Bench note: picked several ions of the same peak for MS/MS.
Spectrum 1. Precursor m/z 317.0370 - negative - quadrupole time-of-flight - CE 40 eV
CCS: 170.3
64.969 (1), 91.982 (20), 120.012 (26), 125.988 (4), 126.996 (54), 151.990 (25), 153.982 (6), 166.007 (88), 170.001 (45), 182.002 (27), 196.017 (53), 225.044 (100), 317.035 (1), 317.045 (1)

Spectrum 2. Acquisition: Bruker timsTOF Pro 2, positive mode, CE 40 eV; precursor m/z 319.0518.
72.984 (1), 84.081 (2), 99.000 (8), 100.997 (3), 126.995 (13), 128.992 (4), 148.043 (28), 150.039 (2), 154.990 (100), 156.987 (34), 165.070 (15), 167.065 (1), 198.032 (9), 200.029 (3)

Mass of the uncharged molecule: 318.0443 from 317.0370 as [M-H]-; 318.0445 from 319.0518 as [M+H]+.
Elemental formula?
C12H15ClN2O4S
Which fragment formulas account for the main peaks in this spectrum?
from the [M+H]+ precursor, 198.032 C9H9ClNO2+; 165.070 C5H13N2O2S+; 154.990 C7H4ClO2+; 148.043 C5H10NO2S+; 126.995 C6H4ClO+
Structural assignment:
O=C(NCCN1CCCS1(=O)=O)c1ccc(O)c(Cl)c1
